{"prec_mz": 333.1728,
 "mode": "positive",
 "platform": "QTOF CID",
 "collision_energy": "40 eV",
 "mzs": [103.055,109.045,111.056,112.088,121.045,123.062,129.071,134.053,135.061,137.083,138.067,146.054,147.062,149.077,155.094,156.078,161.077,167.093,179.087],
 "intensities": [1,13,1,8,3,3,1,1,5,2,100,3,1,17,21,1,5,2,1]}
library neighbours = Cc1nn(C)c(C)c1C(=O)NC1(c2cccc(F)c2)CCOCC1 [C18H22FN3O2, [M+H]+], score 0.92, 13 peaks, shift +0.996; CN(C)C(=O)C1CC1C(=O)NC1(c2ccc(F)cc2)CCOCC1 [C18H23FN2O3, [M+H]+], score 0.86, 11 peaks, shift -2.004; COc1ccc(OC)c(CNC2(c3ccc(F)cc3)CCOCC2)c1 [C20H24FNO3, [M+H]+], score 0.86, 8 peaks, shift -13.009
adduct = [M+H]+
neutral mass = 332.1649
candidate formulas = C17H21FN4O2 (+2.0 ppm), C13H26F2O7 (+2.6 ppm), C20H28S2 (+6.9 ppm), C11H26ClFN4O4 (+8.6 ppm); 40 CHNOPSFCl formulas within 10 ppm
formula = C17H21FN4O2
fragments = 161.077 C11H10F+, 149.077 C10H10F+, 135.061 C9H8F+, 112.088 C5H10N3+, 109.045 C7H6F+
diagnostic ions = 109.045 = fluorobenzyl
smiles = Cc1nn(C)c(N)c1C(=O)NC1(c2cccc(F)c2)CCOCC1
name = 5-amino-N-[4-(3-fluorophenyl)oxan-4-yl]-1,3-dimethyl-1H-pyrazole-4-carboxamide
